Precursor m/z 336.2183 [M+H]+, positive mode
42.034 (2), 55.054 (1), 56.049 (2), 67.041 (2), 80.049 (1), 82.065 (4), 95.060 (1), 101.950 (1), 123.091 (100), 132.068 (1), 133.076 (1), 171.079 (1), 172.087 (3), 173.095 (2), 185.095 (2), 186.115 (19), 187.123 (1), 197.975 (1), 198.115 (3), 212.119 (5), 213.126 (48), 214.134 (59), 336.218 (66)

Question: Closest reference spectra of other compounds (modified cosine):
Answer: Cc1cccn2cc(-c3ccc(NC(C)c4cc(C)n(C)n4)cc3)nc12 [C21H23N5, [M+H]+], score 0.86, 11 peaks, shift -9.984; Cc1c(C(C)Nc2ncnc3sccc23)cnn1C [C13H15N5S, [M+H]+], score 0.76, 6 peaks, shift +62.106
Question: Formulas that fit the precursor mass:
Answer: C20H25N5 (+0.1 ppm), C17H34FNS2 (-1.9 ppm), C12H29N7O2S (+2.0 ppm), C19H29NO4 (+4.1 ppm), C17H31F2NOS (+4.7 ppm); 8 CHNOPSFCl formulas within 5 ppm
Question: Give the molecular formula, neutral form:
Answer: C20H25N5
Question: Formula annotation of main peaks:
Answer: 214.134 C13H16N3+, 213.126 C13H15N3+, 123.091 C7H11N2+
Question: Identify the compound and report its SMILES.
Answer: Cc1cc(C(C)Nc2ccc(-c3cn4c(n3)CCCC4)cc2)nn1C
Question: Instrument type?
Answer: Orbitrap ID-X
Question: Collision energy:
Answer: merged NCE 20/45/60
